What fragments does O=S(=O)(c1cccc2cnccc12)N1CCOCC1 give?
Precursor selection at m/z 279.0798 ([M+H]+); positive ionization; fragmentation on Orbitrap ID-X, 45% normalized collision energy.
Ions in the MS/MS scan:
major: m/z 146.0599, 130.0649 [C9H8N+], 129.0571 [C9H7N+]
moderate: m/z 194.0271 [C9H8NO2S+], 145.0521, 105.0570, 86.0597 [C4H8NO+]
minor: m/z 279.0806 [C13H15N2O3S+], 132.0442
